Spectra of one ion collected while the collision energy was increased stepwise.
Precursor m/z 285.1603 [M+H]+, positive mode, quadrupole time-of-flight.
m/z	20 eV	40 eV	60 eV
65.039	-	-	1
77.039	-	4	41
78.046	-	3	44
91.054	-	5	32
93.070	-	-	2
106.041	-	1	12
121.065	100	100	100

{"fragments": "121.065 C8H9O+, 106.041 C7H6O+, 91.054 C7H7+, 78.046 C6H6+, 77.039 C6H5+", "formula": "C17H20N2O2", "smiles": "COc1ccc(CN(C)C(C(N)=O)c2ccccc2)cc1"}
